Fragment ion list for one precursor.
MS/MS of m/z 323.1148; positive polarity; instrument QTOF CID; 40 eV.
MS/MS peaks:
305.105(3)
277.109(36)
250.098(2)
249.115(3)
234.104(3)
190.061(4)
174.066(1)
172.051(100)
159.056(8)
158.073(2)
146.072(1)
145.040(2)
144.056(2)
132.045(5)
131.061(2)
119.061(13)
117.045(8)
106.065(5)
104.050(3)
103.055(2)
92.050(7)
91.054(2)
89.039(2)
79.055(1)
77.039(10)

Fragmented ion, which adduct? [M+H]+. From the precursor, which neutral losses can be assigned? H2O (water) to 305.105; CH2O2 (formic acid (or H2O + CO)) to 277.109. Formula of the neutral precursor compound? C17H14N4O3. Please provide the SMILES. O=C(O)Cc1cccc(NC(=O)c2ncn(-c3ccccc3)n2)c1.
